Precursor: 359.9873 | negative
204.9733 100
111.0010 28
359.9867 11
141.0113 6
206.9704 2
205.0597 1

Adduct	[M-H]-
Candidate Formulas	C14H13Cl2NO4S (+0.9 ppm), C10H14ClFNO6PS (-1.7 ppm), C11H14Cl2FNO5S (-2.2 ppm), C9H13ClNO10P (-5.5 ppm), C11H8ClF4NO6 (-8.5 ppm); 134 CHNOPSFCl formulas within 10 ppm
Formula	C14H13Cl2NO4S
Precursor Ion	C14H12Cl2NO4S-
Fragments	204.9733 C7H6ClO3S-, 141.0113 C7H6ClO-, 111.0010 C6H4Cl-
Groups	phenol; methoxy; aniline nitrogen; sulfonamide; benzene ring; aryl chloride
Smiles	COc1ccc(S(=O)(=O)Nc2cc(Cl)cc(C)c2O)cc1Cl
Instrument	Bruker timsTOF Pro 2
Collision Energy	stepped 20/40/60 eV
Ccs	176.9
